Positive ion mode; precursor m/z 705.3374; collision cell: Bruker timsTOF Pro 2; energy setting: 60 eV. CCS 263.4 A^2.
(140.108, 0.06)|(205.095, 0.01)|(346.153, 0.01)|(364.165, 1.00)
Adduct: [2M+Na]+
Neutral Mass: 341.1739
Formula: C19H23N3O3
Fragments: 140.108 C8H14NO+
Rdbe: 10
Smiles: c1cccc(-c2noc(C)c2C(=O)NCCN2CCCCCC2=O)c1
